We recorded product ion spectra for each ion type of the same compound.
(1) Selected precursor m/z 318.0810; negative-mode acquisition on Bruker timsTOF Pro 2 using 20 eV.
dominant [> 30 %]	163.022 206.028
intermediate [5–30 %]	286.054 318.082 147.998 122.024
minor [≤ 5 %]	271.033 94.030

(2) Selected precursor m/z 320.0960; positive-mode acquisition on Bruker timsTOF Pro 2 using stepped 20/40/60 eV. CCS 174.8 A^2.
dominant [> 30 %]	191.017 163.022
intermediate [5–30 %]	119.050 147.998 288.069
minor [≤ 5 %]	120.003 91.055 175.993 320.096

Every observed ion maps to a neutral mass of 319.0883 from 318.0810 as [M-H]-; 319.0887 from 320.0960 as [M+H]+.
Q: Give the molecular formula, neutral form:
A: C16H17NO4S
Q: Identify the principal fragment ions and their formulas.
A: from the [M+H]+ precursor, 288.069 C15H14NO3S+, 191.017 C10H7O2S+, 163.022 C9H7OS+, 147.998 C8H4OS+, 120.003 C7H4S+
Q: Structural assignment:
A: C1(CC(=O)OC)(NC(=O)c2cc3ccc(OC)cc3s2)CC1
